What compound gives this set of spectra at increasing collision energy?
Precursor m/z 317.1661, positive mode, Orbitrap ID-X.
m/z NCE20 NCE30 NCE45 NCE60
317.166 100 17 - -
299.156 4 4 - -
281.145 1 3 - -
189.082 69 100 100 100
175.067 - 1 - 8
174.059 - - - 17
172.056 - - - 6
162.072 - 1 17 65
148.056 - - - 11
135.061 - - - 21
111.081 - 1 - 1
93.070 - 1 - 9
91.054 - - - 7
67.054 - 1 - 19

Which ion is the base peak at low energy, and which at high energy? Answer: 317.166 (C18H22FN2O2+) and 189.082 (C11H10FN2+), respectively.
Precursor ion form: [M+H]+
Annotated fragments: 189.082 C11H10FN2+; 174.059 C10H7FN2+; 135.061 C9H8F+; 67.054 C5H7+
Formula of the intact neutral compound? C18H21FN2O2
Structure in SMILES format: OC1CCC(C(O)CC2c3c(F)cccc3-c3cncn32)CC1
